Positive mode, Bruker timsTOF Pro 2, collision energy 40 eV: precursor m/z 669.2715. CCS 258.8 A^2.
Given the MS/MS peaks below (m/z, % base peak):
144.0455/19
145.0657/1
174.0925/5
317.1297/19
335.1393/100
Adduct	[2M+H]+
Formula	C20H18N2O3
Smiles	C(#N)Cc1cccc(C(=O)N2CC(C(=O)O)C(c3ccccc3)C2)c1
